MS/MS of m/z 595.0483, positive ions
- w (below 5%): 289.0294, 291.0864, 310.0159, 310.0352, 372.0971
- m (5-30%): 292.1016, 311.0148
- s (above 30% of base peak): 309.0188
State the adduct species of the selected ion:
[2M+Na]+
So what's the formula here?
C10H11ClN4O2S
How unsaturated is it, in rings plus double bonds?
7
Instrument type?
Bruker timsTOF Pro 2
CE:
20 eV
CCS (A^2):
221.7
